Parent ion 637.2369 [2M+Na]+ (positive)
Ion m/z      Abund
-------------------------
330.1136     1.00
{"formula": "C16H21NO3S", "fragments": "330.1136 C16H21NNaO3S+", "instrument": "Bruker timsTOF Pro 2", "collision_energy": "stepped 20/40/60 eV", "ccs": "243.9"}
